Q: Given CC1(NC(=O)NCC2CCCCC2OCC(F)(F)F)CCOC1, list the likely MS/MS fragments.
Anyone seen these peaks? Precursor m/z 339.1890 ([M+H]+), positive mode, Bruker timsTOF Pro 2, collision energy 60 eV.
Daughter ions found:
65.0387; 5% <C5H5+>
67.0546; 46% <C5H7+>
77.0388; 11% <C6H5+>
79.0547; 4% <C6H7+>
80.0628; 5% <C6H8+>
81.0700; 6% <C6H9+>
83.0104; 13% <C2H2F3+>
84.0807; 11% <C5H10N+>
85.0649; 66% <C5H9O+>
91.0550; 8%
92.0308; 6%
93.0699; 25% <C7H9+>
95.0856; 100% <C7H11+>
102.0925; 3% <C5H12NO+>
112.1115; 4% <C7H14N+>
127.0345; 2%
